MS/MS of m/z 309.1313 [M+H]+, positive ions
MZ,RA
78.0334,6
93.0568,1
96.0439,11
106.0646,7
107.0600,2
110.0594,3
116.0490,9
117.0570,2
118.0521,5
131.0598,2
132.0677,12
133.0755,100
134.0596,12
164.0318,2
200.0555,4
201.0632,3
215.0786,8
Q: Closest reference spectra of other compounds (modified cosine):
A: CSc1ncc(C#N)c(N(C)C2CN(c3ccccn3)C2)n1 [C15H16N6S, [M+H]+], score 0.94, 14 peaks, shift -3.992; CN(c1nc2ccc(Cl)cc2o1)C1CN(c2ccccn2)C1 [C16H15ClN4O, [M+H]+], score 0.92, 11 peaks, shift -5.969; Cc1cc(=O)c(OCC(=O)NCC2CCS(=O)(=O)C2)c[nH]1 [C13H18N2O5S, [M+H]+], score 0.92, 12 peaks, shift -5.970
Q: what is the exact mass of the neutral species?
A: 308.1249
Q: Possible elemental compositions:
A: C12H22ClFN4S (+0.8 ppm), C15H15F3N4 (-2.8 ppm), C9H20ClF3N4O2 (+4.3 ppm); 18 CHNOPSFCl formulas within 5 ppm
Q: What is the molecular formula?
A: C15H15F3N4
Q: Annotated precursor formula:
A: C15H16F3N4+
Q: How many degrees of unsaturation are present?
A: 9
Q: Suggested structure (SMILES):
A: CN(c1ccc(C(F)(F)F)cn1)C1CN(c2ccccn2)C1
Q: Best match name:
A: N-methyl-N-[1-(pyridin-2-yl)azetidin-3-yl]-5-(trifluoromethyl)pyridin-2-amine
Q: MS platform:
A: Orbitrap ID-X
Q: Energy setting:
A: NCE 60
